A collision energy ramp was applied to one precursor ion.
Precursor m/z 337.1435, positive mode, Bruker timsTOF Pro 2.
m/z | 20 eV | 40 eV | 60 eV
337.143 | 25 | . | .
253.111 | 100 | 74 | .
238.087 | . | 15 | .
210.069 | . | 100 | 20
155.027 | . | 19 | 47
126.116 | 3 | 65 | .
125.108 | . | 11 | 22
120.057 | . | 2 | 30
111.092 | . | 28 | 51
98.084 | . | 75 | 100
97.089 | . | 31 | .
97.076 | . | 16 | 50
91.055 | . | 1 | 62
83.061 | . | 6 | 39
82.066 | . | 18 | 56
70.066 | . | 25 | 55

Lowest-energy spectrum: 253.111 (C13H18ClN2O+) on top. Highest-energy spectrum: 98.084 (C5H10N2+) on top.
- Which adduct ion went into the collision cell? [M+H]+
- Peak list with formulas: 253.111 C13H18ClN2O+; 210.069 C11H13ClNO+; 155.027 C8H8ClO+; 126.116 C7H14N2+; 125.108 C7H13N2+; 111.092 C6H11N2+; 98.084 C5H10N2+; 97.089 C6H11N+
- Based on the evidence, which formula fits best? C16H21ClN4O2
- Identify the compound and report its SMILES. Cc1nnc(CN2CCN(CCOc3ccccc3Cl)CC2)o1
